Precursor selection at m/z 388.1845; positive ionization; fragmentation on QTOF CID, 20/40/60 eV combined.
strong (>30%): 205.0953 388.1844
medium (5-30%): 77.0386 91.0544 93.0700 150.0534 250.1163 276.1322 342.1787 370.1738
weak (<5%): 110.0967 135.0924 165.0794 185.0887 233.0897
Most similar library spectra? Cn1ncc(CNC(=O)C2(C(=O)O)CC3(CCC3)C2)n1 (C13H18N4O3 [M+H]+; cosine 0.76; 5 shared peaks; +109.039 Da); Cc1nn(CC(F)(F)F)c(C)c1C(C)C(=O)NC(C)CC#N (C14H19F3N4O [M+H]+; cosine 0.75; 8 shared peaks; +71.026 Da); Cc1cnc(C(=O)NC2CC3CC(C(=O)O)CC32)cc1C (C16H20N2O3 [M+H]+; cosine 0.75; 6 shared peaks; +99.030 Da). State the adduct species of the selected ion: [M+H]+. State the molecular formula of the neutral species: C18H24F3N3O3. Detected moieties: carboxylic acid, amide, pyrazole, trifluoromethyl. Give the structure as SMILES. Cc1nn(CC(F)(F)F)c(C)c1C(C)C(=O)NC1CC2CC(C(=O)O)CC21.
